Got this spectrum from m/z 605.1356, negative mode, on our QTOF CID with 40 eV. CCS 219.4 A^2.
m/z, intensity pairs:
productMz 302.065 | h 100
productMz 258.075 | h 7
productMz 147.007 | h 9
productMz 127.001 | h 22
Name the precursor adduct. [2M-H]-. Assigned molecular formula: C13H12F3NO4. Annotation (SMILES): CC1CN(C(=O)c2cc(F)c(F)c(O)c2F)CC1C(=O)O. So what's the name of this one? rac-(3R,4R)-4-methyl-1-(2,4,5-trifluoro-3-hydroxybenzoyl)pyrrolidine-3-carboxylic acid.
